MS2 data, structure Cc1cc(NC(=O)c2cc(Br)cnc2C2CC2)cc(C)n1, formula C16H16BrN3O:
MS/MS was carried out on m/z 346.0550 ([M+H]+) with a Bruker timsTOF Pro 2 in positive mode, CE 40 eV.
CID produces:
	116.051;7 = C8H6N+
	117.058;98 = C8H7N+
	123.093;25 = C7H11N2+
	124.077;95
	145.053;47 = C9H7NO+
	149.072;27 = C8H9N2O+
	169.960;9 = C6H5BrN+
	183.092;15
	194.968;6 = C8H6BrN+
	195.976;56 = C8H7BrN+
	197.992;25 = C8H9BrN+
	223.971;100 = C9H7BrNO+
	262.010;23
	273.998;22 = C12H9BrN3+
	288.014;51 = C13H11BrN3+
	317.017;15 = C14H12BrN3O+
	346.055;25 = C16H17BrN3O+
